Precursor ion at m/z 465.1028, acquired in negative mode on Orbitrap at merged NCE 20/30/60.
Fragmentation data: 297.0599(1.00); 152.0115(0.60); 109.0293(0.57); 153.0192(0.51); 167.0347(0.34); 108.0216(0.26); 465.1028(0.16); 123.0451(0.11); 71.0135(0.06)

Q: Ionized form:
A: [M-H]-
Q: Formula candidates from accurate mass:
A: C16H30ClF2N2O3PS2 (+1.9 ppm), C21H22O12 (-2.3 ppm), C11H23Cl2F2N10O2P (+2.7 ppm), C14H28ClN2O11P (-4.0 ppm); 197 CHNOPSFCl formulas within 5 ppm
Q: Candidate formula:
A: C21H22O12
Q: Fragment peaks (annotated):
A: 297.0599 C13H13O8-; 167.0347 C8H7O4-; 153.0192 C7H5O4-; 152.0115 C7H4O4-; 109.0293 C6H5O2-
Q: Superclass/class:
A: Hydrolyzable tannins
Q: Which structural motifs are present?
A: carboxylic acid, ester, phenol, alcohol, methoxy, glycoside, benzene ring
Q: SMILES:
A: COc1cc(C(=O)O)ccc1OC1OC(COC(=O)c2ccc(O)c(O)c2)C(O)C(O)C1O
